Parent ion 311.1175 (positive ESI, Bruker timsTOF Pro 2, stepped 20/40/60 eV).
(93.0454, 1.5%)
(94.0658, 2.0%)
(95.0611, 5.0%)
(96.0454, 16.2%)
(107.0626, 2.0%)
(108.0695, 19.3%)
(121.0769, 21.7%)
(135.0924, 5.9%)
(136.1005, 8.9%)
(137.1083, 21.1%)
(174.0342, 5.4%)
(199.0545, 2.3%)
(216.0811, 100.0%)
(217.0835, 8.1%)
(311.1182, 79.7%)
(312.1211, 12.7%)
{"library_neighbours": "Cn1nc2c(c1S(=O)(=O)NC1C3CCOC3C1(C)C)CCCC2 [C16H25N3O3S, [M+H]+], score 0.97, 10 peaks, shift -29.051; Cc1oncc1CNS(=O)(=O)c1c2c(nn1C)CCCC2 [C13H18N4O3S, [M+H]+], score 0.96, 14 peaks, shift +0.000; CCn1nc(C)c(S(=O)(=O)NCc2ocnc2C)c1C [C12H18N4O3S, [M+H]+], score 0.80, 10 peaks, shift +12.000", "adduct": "[M+H]+", "neutral_mass": "310.1100", "formula": "C13H18N4O3S", "groups": "sulfonamide; pyrazole", "smiles": "Cc1ncoc1CNS(=O)(=O)c1c2c(nn1C)CCCC2"}
